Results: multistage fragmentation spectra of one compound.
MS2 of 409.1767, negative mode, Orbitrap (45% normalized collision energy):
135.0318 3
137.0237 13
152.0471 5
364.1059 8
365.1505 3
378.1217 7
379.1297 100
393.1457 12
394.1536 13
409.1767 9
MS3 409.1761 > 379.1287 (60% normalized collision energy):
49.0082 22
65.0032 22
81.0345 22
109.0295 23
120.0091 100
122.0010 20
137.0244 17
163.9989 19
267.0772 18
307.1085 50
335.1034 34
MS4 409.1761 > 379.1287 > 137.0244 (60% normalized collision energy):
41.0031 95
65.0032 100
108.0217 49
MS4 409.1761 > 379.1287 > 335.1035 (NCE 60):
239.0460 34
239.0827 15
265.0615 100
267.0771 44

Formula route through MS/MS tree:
C23H25N2O5- -(C2H6)-> C21H19N2O5- -(C2H4O)-> C19H15N2O4-
ADDUCT: [M-H]-
FORMULA: C23H26N2O5
SMILES: c1(NC(=O)c2cc(OC)c(OC)c(OC)c2)ccc2c(c1)N(C(=O)C1CC1)CCC2
